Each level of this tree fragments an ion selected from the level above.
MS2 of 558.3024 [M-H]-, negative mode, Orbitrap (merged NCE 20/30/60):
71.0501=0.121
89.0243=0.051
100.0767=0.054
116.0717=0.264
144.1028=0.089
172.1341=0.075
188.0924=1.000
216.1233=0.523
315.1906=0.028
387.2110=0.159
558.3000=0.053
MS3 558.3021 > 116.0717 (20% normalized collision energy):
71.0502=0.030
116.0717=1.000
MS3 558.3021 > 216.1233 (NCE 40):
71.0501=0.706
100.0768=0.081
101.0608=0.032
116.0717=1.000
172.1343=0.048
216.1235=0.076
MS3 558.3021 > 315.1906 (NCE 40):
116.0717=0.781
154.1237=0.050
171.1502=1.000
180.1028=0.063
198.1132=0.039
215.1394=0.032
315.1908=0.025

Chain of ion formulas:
C26H44N3O10- -(C21H34N2O8)-> C5H10NO2-
C26H44N3O10- -(C16H26N2O6)-> C10H18NO4-
C26H44N3O10- -(C11H17NO5)-> C15H27N2O5-
Candidate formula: C26H45N3O10. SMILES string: CC(O)C(=O)NC(C(=O)OC(C(=O)NC(C(=O)OC(C)C(=O)NC(C(=O)O)C(C)C)C(C)C)C(C)C)C(C)C.
